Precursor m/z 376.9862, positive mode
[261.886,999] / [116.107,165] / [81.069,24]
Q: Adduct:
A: [M+H]+
Q: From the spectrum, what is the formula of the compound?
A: C13H18Br2N2O
Q: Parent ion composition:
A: C13H19Br2N2O+
Q: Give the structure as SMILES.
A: Nc1c(Br)cc(Br)cc1CNC1CCC(O)CC1
Q: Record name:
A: trans-4-[(2-amino-3,5-dibromophenyl)methylamino]cyclohexan-1-ol
Q: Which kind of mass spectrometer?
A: Orbitrap ID-X
Q: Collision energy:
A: NCE 30%
